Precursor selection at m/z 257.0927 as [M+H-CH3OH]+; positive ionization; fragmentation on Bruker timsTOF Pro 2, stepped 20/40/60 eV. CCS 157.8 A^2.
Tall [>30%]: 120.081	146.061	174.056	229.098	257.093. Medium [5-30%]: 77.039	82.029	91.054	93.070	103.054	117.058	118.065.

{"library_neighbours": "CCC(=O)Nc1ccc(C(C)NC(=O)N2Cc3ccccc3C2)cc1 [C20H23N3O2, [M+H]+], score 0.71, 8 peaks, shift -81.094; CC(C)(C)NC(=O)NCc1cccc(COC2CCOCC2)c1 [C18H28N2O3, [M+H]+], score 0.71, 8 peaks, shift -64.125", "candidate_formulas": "C15H16N2O4 (+2.2 ppm), C10H16F4N2O3 (+6.7 ppm), C12H20N2O4S (-9.5 ppm); 38 CHNOPSFCl formulas within 10 ppm", "formula": "C15H16N2O4", "fragments": "229.098 C13H13N2O2+; 174.056 C10H8NO2+; 146.061 C9H8NO+; 120.081 C8H10N+; 118.065 C8H8N+; 103.054 C8H7+; 82.029 C4H4NO+; 77.039 C6H5+", "diagnostic_ions": "77.039 = phenyl", "rdbe": "9", "groups": "ester; amide; methoxy; benzene ring", "smiles": "COC(=O)c1cc(NC(=O)Cc2ccon2)cc(C)c1C"}
